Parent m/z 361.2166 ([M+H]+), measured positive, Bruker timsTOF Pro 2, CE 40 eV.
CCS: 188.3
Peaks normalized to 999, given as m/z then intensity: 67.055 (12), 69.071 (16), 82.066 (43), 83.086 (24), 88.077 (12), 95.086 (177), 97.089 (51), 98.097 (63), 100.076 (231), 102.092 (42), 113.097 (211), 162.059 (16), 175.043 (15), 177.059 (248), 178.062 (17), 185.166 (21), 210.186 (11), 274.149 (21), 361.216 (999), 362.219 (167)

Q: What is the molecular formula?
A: C17H32N2O4S
Q: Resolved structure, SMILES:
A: O=S(=O)(CCC1CCOCC1)N1CCCC(CN2CCOCC2)C1
